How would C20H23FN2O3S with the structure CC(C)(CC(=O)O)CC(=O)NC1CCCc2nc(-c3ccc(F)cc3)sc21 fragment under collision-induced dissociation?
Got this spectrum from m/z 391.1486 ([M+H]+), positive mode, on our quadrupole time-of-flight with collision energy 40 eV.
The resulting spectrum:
232.060 100
111.027 6
391.151 4
